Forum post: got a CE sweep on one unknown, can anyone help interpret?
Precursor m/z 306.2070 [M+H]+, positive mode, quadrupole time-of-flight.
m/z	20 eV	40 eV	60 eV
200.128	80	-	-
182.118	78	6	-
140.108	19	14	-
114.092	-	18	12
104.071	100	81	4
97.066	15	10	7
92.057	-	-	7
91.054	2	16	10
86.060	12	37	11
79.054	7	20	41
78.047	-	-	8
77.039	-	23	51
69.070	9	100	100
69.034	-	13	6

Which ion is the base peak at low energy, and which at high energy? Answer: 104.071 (C4H10NO2+) and 69.070 (C5H9+), respectively.
Question: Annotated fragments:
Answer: 200.128 C10H18NO3+, 182.118 C10H16NO2+, 140.108 C8H14NO+, 114.092 C6H12NO+, 104.071 C4H10NO2+, 97.066 C6H9O+, 91.054 C7H7+, 86.060 C4H8NO+
Question: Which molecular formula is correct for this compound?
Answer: C18H27NO3
Question: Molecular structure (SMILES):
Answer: C#CCC1(COC(=O)CC(C)NC(=O)C2CCCC2)CCC1
